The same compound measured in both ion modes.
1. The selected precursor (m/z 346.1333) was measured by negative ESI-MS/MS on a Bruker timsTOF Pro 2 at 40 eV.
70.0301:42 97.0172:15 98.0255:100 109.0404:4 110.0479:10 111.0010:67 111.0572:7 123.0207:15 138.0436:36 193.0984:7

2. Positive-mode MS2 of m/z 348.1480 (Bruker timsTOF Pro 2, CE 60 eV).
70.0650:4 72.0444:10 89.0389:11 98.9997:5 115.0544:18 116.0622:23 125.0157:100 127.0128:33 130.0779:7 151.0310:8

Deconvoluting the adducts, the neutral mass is 347.1406 from 346.1333 as [M-H]-; 347.1407 from 348.1480 as [M+H]+.
Which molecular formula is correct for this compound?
C18H22ClN3O2
Which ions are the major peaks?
from the [M-H]- precursor, 193.0984 C10H13N2O2-, 123.0207 C5H3N2O2-, 111.0572 C5H7N2O-, 111.0010 C6H4Cl-, 70.0301 C3H4NO-
Identify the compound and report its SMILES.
Cc1noc(C)c1NC(=O)N1CCCCCC1c1ccc(Cl)cc1
